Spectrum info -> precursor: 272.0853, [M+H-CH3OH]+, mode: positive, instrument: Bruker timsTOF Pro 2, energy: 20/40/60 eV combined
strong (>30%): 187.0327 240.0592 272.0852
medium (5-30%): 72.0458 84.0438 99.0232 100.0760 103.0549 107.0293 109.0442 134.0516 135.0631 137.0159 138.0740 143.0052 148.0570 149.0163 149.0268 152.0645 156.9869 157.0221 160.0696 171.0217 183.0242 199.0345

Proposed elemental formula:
C14H19ClFNO3
Please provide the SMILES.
COC(CN1CCOC(c2ccc(F)cc2Cl)C1)OC
